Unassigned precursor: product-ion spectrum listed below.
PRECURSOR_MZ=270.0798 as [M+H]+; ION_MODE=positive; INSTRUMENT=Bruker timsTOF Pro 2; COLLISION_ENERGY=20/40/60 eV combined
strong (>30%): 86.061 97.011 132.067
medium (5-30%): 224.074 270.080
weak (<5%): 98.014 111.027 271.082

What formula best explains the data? C12H15NO4S. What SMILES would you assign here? O=C(O)C1CN(C(=O)CCc2cccs2)CCO1. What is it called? 4-[3-(thiophen-2-yl)propanoyl]morpholine-2-carboxylic acid.
